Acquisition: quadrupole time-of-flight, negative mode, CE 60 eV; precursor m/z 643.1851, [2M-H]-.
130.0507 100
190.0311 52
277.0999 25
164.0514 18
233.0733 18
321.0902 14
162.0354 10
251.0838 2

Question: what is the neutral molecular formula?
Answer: C15H15FN2O5
Question: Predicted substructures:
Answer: carboxylic acid, amide, lactam, benzene ring, morpholine, aryl fluoride
Question: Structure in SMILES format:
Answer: O=C1CC(C(=O)N2CCOC(C(=O)O)C2)c2ccc(F)cc2N1
